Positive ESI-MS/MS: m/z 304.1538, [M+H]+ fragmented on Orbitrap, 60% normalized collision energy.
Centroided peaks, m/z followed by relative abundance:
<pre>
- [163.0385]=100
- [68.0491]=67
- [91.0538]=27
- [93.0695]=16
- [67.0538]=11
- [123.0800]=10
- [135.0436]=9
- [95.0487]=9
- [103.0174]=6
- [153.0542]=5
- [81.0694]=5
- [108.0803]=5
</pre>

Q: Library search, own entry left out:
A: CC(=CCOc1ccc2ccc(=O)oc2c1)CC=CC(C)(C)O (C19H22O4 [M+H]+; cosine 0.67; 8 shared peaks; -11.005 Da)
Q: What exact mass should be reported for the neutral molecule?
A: 303.1471
Q: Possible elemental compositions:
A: C17H21NO4 (-1.8 ppm), C8H23FN5O4P (-2.1 ppm), C12H21F4NO3 (+2.5 ppm), C18H22FNS (+2.7 ppm), C12H24F3NO2S (-4.8 ppm); 13 CHNOPSFCl formulas within 5 ppm
Q: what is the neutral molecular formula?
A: C17H21NO4
Q: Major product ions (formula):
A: 163.0385 C9H7O3+; 93.0695 C7H9+; 91.0538 C7H7+; 68.0491 C4H6N+; 67.0538 C5H7+
Q: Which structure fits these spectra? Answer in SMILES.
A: COC(=O)c1ccc(C(=O)N2C3CCC2CC(OC)C3)cc1
